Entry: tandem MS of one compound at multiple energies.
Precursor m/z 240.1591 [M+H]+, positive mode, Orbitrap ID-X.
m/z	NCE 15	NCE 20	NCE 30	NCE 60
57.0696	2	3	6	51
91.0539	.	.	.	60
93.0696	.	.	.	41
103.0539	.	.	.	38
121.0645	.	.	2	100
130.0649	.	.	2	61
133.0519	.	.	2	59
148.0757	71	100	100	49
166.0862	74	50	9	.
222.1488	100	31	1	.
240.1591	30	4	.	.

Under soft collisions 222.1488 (C13H20NO2+) leads; under hard collisions 121.0645 (C8H9O+) leads.
Fragments	222.1488 C13H20NO2+, 166.0862 C9H12NO2+, 148.0757 C9H10NO+, 133.0519 C8H7NO+, 130.0649 C9H8N+, 121.0645 C8H9O+, 103.0539 C8H7+, 93.0696 C7H9+
Formula	C13H21NO3
Name	Salbutamol
Smiles	c1(CO)cc(C(O)CNC(C)(C)C)ccc1O
